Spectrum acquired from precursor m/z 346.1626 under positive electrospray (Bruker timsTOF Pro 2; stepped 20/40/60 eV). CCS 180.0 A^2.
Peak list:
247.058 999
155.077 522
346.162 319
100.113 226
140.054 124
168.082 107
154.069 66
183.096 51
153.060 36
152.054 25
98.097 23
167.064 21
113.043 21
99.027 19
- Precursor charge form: [M+H]+
- Elemental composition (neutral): C15H27N3O2S2
- Structure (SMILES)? CC1CCCN(S(=O)(=O)NCCc2nc(C(C)(C)C)cs2)C1
